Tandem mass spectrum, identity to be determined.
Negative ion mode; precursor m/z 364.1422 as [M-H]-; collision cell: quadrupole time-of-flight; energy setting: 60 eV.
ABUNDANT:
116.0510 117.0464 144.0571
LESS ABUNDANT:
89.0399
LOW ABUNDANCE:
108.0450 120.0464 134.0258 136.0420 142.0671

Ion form [M-H]-; neutral M computed as 364.1422 + 1.0073 = 365.1495.
Accurate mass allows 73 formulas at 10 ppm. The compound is C19H19N5O3 (+1.9 ppm, 13 rings plus double bonds).
Breaking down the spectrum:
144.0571 C8H6N3-, loss of C11H12N2O3
117.0464 C7H5N2-, loss of C12H13N3O3
Matched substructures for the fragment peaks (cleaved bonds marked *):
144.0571 *n1cc(-c2ccccc2)nn1
So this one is N-{1-oxo-1-[3-(4-phenyl-1H-1,2,3-triazol-1-yl)azetidin-1-yl]propan-2-yl}furan-3-carboxamide, C19H19N5O3, with SMILES CC(NC(=O)c1ccoc1)C(=O)N1CC(n2cc(-c3ccccc3)nn2)C1.
